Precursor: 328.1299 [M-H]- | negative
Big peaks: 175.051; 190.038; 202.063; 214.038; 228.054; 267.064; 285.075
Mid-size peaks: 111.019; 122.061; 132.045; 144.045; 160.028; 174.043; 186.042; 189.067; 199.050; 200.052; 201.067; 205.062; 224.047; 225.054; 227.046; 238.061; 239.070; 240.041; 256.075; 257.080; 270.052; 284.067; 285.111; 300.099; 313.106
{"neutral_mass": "329.1376", "candidate_formulas": "C17H19N3O4 (-1.2 ppm), C11H20N7O3P (+2.0 ppm), C11H25Cl2N5O2 (-4.1 ppm), C11H21F2N3O6 (-8.1 ppm), C17H19F4NO (-9.4 ppm); 48 CHNOPSFCl formulas within 10 ppm", "formula": "C17H19N3O4", "fragments": "285.075 C14H11N3O4-; 214.038 C11H6N2O3-; 201.067 C11H9N2O2-; 190.038 C9H6N2O3-; 175.051 C9H7N2O2-", "smiles": "CNC(=O)c1cc(OC)ccc1NC(=O)c1coc(C2CCC2)n1", "instrument": "Bruker timsTOF Pro 2", "collision_energy": "40 eV", "ccs": "183.5"}
